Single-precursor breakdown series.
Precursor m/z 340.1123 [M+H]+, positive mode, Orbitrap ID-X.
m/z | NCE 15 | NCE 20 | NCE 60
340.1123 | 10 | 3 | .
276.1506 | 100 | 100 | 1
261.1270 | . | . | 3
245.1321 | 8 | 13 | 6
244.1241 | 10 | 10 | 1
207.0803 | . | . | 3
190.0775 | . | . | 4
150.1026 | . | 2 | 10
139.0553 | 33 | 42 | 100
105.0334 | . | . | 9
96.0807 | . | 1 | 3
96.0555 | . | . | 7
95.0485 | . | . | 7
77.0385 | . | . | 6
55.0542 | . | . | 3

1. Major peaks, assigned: 139.0553 C8H8FO+
2. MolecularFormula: C15H18FN3O3S
3. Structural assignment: n12c(nnc1S(=O)(=O)Cc1ccc(OC)c(F)c1)CCCCC2
4. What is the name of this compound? 3-[(3-fluoro-4-methoxyphenyl)methanesulfonyl]-5H,6H,7H,8H,9H-[1,2,4]triazolo[4,3-a]azepine
